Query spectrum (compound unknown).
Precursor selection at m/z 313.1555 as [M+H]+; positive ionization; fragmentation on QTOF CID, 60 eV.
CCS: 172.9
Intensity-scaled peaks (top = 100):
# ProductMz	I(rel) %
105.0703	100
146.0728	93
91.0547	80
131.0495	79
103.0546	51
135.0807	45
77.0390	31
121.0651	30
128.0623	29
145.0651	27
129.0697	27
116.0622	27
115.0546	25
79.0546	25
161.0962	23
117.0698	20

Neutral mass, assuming [M+H]+: 313.1555 - 1.0073 = 312.1482 Da.
Exam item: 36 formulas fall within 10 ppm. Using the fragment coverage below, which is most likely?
C11H20N8OS +0.5 ppm, 100%
C16H25O4P -2.6 ppm, 100%
C18H20N2O3 +2.7 ppm, 100%
Fragment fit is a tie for C18H20N2O3 and C16H25O4P. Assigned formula C18H20N2O3 (+2.7 ppm, RDBE 10).
Top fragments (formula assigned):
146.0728 C10H10O+, loss of C8H11N2O2
131.0495 C9H7O+, loss of C9H14N2O2
105.0703 C8H9+, loss of C10H12N2O3
103.0546 C8H7+, loss of C10H14N2O3
91.0547 C7H7+, loss of C11H14N2O3; benzyl/tropylium
Conclusion: 2-(5-cyclopropyl-1,3-oxazole-4-carbonyl)-7-methoxy-2,3,4,5-tetrahydro-1H-2-benzazepine, C18H20N2O3, COc1ccc2c(c1)CCCN(C(=O)c1ncoc1C1CC1)C2.
